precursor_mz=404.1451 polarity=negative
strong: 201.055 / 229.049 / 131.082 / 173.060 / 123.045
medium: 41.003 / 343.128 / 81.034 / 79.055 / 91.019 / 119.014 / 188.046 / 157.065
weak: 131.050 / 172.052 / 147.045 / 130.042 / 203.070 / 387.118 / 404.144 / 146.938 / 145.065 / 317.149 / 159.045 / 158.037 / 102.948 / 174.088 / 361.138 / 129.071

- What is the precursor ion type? [M-H]-
- Candidate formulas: C23H20F5N (+1.9 ppm), C17H25F2N3O4S (-2.5 ppm), C19H23N3O7 (-3.0 ppm); 67 CHNOPSFCl formulas within 5 ppm
- Elemental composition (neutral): C19H23N3O7
- Assign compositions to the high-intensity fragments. 229.049 C13H9O4-, 201.055 C12H9O3-, 131.082 C5H11N2O2-
- How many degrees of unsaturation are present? 10
- What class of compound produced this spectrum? Amino acids, peptides, and analogues
- Which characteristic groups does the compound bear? carboxylic acid; amide; phenol; urea; benzene ring
- Annotation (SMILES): Cc1cc(O)c2c(C)c(CC(=O)NC(CCCNC(N)=O)C(=O)O)c(=O)oc2c1
- Exam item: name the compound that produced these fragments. EiM07-28518
- Which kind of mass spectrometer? Orbitrap ID-X, MSn scans merged into one pseudo-MS2
- Energy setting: NCE 20/30/40/60 merged
